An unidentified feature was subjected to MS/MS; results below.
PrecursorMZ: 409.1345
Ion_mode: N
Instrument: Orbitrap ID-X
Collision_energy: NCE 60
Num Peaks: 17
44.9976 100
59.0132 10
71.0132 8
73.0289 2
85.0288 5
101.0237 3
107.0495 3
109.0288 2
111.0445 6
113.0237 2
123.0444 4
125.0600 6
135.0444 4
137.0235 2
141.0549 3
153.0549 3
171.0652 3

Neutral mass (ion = [M+HCOO]-): 409.1345 - 44.9982 = 364.1363 Da.
Candidates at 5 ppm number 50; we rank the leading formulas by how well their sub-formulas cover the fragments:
C15H24O10 -1.8 ppm, 100%
C12H16N10O4 +1.9 ppm, 100%
C16H28O5S2 -4.2 ppm, 100%
Tied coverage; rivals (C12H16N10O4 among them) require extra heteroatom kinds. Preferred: C15H24O10, -1.8 ppm, RDBE 4.
Breaking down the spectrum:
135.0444 C8H7O2-, loss of C8H18O10
125.0600 C7H9O2-, loss of C9H16O10
123.0444 C7H7O2-, loss of C9H18O10
111.0445 C6H7O2-, loss of C10H18O10
101.0237 C4H5O3-, loss of C12H20O9
85.0288 C4H5O2-, loss of C12H20O10
71.0132 C3H3O2-, loss of C13H22O10
59.0132 C2H3O2-, loss of C14H22O10; acetate or sugar cross-ring ion
44.9976 CHO2-, loss of C15H24O10
Annotation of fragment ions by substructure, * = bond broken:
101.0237 *C(O)C1OC1(*)CO
71.0132 *C1OC1(*)CO
Compound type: Organic oxygen compounds / Organooxygen compounds
Taken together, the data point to Dihydrocatalpol (C15H24O10; OCC1OC(OC2OCCC3C(O)C4OC4(CO)C23)C(O)C(O)C1O).
